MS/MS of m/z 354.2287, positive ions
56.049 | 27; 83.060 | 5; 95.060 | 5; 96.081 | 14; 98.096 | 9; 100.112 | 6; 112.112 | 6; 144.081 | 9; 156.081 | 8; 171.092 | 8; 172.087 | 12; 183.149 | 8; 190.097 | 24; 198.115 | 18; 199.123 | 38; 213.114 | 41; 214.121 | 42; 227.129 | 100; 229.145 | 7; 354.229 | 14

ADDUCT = [M+H]+
FORMULA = C20H27N5O
FRAGMENTS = 227.129 C13H15N4+, 213.114 C12H13N4+, 172.087 C10H10N3+, 96.081 C6H10N+, 56.049 C3H6N+
SMILES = C1c2nnc(Cc3ccccc3)n2CCN1CC(=O)N1CCCCC1C
INSTRUMENT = Orbitrap ID-X
COLLISION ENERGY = NCE 45%
